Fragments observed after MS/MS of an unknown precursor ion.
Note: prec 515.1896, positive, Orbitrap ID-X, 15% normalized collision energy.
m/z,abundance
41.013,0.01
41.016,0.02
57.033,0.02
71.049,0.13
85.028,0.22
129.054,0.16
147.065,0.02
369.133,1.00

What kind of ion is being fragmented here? [M+H]+
Product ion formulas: 369.133 C21H21O6+; 129.054 C6H9O3+; 85.028 C4H5O2+
Give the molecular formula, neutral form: C27H30O10
Likely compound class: Flavonoid glycosides
Candidate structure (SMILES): COc1ccc(-c2oc3c(CC=C(C)C)c(O)cc(O)c3c(=O)c2OC2OC(C)C(O)C(O)C2O)cc1
Name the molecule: Baohuoside I
Typical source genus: Epimedium
